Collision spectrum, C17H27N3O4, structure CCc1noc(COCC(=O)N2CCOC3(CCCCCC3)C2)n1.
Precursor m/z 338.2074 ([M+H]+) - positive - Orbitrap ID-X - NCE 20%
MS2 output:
67.0542 (43), 109.1011 (106), 141.0659 (24), 169.0609 (61), 212.1032 (999), 230.1139 (214), 320.1973 (134), 338.2078 (389)
